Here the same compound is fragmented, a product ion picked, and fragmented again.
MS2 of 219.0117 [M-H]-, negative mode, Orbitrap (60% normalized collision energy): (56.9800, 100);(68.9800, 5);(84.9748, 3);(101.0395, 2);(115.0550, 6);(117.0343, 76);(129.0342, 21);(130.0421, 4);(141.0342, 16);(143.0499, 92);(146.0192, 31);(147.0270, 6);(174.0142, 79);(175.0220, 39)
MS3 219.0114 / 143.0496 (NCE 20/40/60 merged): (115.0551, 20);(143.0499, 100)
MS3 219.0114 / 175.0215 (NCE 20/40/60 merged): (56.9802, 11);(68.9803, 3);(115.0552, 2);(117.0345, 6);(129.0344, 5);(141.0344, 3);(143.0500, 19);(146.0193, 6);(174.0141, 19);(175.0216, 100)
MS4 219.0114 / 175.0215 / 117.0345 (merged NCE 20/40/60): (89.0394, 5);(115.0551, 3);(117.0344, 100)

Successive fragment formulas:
C11H7O3S-, minus CO2 gives C10H7OS-, minus C2H2S gives C8H5O-
{"formula": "C11H8O3S", "smiles": "O=C(O)c1ccc(-c2ccc(O)cc2)s1"}
